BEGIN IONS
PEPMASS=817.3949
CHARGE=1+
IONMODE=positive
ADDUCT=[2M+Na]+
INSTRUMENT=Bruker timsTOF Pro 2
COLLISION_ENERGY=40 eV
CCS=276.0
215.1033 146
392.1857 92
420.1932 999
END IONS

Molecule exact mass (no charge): 397.2026. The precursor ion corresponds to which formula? C40H48F2N14NaO2+. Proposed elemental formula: C20H24FN7O. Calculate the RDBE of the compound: 12. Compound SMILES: Cc1nnnn1C(Cc1ccc(F)cc1)C(=O)N1CCC(Cc2cnn(C)c2)C1.
